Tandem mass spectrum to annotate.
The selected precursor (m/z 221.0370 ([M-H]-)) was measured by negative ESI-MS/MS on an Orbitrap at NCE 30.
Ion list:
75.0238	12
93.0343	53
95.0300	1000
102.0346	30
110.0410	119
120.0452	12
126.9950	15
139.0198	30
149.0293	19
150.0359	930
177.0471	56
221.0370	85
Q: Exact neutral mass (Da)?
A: 222.0441
Q: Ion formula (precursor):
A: C10H6FN2O3-
Q: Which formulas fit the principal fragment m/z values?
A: 177.0471 C9H6FN2O-, 95.0300 C6H4F-
Q: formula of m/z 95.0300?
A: C6H4F-
Q: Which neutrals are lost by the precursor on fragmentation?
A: CO2 (carbon dioxide) to 177.0471
Q: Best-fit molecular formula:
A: C10H7FN2O3
Q: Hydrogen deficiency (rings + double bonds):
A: 8
Q: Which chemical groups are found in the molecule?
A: carboxylic acid; phenol; benzene ring; pyrazole; aryl fluoride
Q: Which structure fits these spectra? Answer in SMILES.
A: O=C(O)c1nn(-c2ccccc2F)cc1O
Q: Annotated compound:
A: 1-(2-fluorophenyl)-4-hydroxy-1H-pyrazole-3-carboxylic acid
